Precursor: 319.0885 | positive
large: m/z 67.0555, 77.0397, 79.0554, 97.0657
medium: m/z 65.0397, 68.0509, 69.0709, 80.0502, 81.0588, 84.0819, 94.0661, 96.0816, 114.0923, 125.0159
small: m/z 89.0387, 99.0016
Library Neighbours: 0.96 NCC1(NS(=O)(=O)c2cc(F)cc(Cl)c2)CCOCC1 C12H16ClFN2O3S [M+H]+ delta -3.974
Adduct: [M+H]+
Candidate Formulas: C13H19ClN2O3S (+2.3 ppm), C17H16FO3P (-2.8 ppm), C11H21ClF2N2S2 (+3.0 ppm), C13H13F3N2O4 (-4.8 ppm), C10H19FO8S (+8.7 ppm); 77 CHNOPSFCl formulas within 10 ppm
Formula: C13H19ClN2O3S
Fragments: 97.0657 C6H9O+; 96.0816 C6H10N+; 84.0819 C5H10N+; 81.0588 C5H7N+; 80.0502 C5H6N+; 79.0554 C6H7+; 77.0397 C6H5+; 67.0555 C5H7+
Diagnostic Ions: 125.0159 = chlorobenzyl, 77.0397 = phenyl
Rdbe: 5
Smiles: Cc1cccc(Cl)c1S(=O)(=O)NC1(CN)CCOCC1
Name: N-[4-(aminomethyl)oxan-4-yl]-2-chloro-6-methylbenzene-1-sulfonamide
Instrument: Bruker timsTOF Pro 2
Collision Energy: 60 eV
Ccs: 169.1
